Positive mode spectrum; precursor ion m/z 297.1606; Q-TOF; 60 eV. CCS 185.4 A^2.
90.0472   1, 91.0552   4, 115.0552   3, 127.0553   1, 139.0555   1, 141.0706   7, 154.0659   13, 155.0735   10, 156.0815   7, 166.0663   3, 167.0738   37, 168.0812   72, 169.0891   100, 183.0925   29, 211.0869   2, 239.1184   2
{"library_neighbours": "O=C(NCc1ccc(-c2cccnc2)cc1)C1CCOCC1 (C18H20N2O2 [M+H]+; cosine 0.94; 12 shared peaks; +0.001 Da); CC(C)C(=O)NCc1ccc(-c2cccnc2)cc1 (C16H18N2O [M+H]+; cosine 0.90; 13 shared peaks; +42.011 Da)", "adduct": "[M+H]+", "formula": "C18H20N2O2", "fragments": "183.0925 C12H11N2+, 169.0891 C12H11N+, 168.0812 C12H10N+, 167.0738 C12H9N+, 154.0659 C11H8N+", "smiles": "O=C(NCc1ccc(-c2cccnc2)cc1)C1CCCOC1"}
